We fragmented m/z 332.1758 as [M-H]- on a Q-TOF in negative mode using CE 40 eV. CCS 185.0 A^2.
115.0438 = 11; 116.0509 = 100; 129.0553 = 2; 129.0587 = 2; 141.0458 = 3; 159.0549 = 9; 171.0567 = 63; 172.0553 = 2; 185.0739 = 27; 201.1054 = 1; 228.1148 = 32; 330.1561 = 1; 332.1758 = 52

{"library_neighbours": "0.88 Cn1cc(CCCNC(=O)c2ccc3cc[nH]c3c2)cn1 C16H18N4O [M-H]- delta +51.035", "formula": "C21H23N3O", "precursor_ion": "C21H22N3O-", "rdbe": "12", "groups": "amide, tertiary amine, benzene ring, indole", "smiles": "O=C(NCCCN1CCc2ccccc2C1)c1ccc2cc[nH]c2c1"}
